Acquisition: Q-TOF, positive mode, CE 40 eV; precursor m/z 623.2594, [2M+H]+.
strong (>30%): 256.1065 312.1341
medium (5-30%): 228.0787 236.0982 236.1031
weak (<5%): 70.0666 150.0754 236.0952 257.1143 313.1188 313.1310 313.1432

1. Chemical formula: C15H16F3N3O
2. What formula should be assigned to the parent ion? C30H33F6N6O2+
3. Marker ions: 70.0666 = pyrrolinium (proline/pyrrolidine immonium)
4. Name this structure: 3-[(1-propanoylpyrrolidin-3-yl)amino]-4-(trifluoromethyl)benzonitrile
5. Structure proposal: CCC(=O)N1CCC(Nc2cc(C#N)ccc2C(F)(F)F)C1
